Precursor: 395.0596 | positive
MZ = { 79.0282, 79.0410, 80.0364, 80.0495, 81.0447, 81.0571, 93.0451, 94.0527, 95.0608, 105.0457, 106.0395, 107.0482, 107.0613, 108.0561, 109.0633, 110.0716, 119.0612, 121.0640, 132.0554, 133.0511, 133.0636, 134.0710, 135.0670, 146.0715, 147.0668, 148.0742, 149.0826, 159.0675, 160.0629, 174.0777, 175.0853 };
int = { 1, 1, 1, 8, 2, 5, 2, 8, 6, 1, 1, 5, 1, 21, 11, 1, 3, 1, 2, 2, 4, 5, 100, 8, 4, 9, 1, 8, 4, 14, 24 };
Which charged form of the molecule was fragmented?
[M+H]+
What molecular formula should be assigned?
C14H14N6O4S2
Interpreted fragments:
174.0777 C8H8N5+, 160.0629 C7H6N5+, 159.0675 C8H7N4+, 95.0608 C5H7N2+, 94.0527 C5H6N2+
Compound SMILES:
c1(-n2nccc2NS(=O)(=O)c2cccc(S(N)(=O)=O)c2)ccc(C)nn1
Instrument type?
Bruker timsTOF Pro 2
Which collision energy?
60 eV
CCS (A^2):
177.4
